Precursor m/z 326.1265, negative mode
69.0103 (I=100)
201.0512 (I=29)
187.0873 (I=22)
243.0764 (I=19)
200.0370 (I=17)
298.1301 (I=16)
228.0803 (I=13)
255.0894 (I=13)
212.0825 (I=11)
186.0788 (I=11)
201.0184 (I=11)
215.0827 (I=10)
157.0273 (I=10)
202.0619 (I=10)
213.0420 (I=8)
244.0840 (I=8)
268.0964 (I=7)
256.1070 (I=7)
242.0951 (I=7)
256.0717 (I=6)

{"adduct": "[M-H]-", "candidate_formulas": "C13H18FN5O4 (-1.5 ppm), C16H17N5O3 (+1.9 ppm), C16H17F4N3 (-6.4 ppm), C9H22FN7OS2 (+8.1 ppm); 41 CHNOPSFCl formulas within 10 ppm", "formula": "C16H17N5O3", "fragments": "298.1301 C15H16N5O2-, 187.0873 C11H11N2O-, 69.0103 C2HN2O-", "neutral_losses": "CO (carbon monoxide) to 298.1301", "smiles": "CN(Cc1ncon1)C(=O)c1ccc2c(c1)[nH]c(=O)n2CC1CC1", "instrument": "Bruker timsTOF Pro 2", "collision_energy": "40 eV", "ccs": "185.3"}
